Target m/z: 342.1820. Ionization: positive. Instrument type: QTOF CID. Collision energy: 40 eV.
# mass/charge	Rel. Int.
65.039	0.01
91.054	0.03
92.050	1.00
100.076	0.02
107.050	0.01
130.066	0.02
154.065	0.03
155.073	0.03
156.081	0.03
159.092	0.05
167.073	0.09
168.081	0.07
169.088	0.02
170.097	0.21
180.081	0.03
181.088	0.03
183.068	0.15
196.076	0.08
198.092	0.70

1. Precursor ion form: [M+H]+
2. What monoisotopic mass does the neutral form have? 341.1739
3. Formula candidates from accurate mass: C19H23N3O3 (+2.3 ppm), C11H27N5O5S (+4.2 ppm), C16H27N3O3S (-7.6 ppm); 41 CHNOPSFCl formulas within 10 ppm
4. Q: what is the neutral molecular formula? C19H23N3O3
5. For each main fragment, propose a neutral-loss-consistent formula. 198.092 C13H12NO+, 183.068 C12H9NO+, 170.097 C12H12N+, 167.073 C12H9N+, 92.050 C6H6N+
6. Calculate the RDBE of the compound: 10
7. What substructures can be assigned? amide; methoxy; tertiary amine; benzene ring; pyridine; pyrrolidine
8. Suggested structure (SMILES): n1cccc(COc2ccccc2CN2CC(OC)CC2C(N)=O)c1
9. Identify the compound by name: (2S,4S)-4-methoxy-1-({2-[(pyridin-3-yl)methoxy]phenyl}methyl)pyrrolidine-2-carboxamide
